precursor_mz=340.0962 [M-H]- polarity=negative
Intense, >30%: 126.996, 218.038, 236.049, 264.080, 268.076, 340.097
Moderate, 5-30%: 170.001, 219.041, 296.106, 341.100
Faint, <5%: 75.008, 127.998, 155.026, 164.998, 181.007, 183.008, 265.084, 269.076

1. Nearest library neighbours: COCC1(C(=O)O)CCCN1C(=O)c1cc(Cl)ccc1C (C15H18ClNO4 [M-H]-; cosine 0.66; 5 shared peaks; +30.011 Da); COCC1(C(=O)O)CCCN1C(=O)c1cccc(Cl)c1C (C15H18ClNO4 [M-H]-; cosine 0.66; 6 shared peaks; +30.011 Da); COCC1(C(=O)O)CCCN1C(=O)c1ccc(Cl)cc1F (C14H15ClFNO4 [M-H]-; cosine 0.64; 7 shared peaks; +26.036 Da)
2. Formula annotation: C16H20ClNO5
3. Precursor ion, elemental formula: C16H19ClNO5-
4. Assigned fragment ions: 296.106 C15H19ClNO3-; 268.076 C13H15ClNO3-; 264.080 C14H15ClNO2-; 236.049 C12H11ClNO2-; 218.038 C12H9ClNO-; 170.001 C7H5ClNO2-; 126.996 C6H4ClO-
5. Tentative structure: CCOc1cc(Cl)ccc1C(=O)N1CCC(COC)(C(=O)O)C1
6. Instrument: Bruker timsTOF Pro 2
7. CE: 20/40/60 eV combined
8. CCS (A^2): 179.9
